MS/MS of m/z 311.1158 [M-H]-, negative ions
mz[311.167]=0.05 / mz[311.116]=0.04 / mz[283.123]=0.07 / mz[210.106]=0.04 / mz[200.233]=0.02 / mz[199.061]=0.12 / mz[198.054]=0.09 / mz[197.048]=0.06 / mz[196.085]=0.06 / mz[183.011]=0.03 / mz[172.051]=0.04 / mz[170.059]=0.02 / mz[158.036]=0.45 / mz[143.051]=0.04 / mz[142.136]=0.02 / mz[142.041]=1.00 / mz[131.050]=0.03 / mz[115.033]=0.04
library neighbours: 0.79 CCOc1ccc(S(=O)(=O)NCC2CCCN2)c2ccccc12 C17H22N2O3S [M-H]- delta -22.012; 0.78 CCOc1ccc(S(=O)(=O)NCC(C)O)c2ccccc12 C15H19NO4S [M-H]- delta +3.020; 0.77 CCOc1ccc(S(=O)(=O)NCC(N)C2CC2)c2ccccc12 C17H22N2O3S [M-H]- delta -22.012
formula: C16H16N4O3
smiles: O=C(Nc1cccc2[nH]cnc12)c1coc(C2CCOCC2)n1
instrument: Bruker timsTOF Pro 2
collision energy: 40 eV
ccs: 201.8
